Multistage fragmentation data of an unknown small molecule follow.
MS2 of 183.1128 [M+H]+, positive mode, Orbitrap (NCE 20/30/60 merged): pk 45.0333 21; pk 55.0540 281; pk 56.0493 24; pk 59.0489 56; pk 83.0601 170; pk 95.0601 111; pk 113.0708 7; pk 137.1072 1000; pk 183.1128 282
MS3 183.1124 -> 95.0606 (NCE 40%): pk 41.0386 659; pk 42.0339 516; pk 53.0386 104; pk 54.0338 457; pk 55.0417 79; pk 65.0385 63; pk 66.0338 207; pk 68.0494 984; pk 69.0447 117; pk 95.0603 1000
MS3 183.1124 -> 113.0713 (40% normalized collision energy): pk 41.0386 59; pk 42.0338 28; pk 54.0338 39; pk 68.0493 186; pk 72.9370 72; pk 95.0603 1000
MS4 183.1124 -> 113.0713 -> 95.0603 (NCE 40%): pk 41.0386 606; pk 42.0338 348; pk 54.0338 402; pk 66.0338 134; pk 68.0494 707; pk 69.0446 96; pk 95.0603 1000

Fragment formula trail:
C9H15N2O2+ -(C4H8O2)-> C5H7N2+
C9H15N2O2+ -(C4H6O)-> C5H9N2O+ -(H2O)-> C5H7N2+
Question: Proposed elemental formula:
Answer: C9H14N2O2
Question: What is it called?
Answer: 3-methyl-2-(4-methyl-1H-pyrazol-1-yl)butanoic acid
Question: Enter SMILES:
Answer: Cc1cnn(C(C(=O)O)C(C)C)c1
